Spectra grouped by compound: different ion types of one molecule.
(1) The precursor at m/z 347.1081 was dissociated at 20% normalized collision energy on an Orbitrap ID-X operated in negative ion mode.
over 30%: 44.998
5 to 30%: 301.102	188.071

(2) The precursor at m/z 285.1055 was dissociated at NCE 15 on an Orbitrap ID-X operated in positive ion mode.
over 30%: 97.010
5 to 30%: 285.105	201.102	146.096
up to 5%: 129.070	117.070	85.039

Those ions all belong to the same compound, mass 302.1099 from 347.1081 as [M+HCOO]-; 302.1088 from 285.1055 as [M+H-H2O]+.
{"formula": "C16H18N2O2S", "fragments": "from the [M+HCOO]- precursor, 301.102 C16H17N2O2S-, 188.071 C11H10NO2-", "smiles": "O=C(NCc1cccs1)NCC1(O)CCc2ccccc21"}
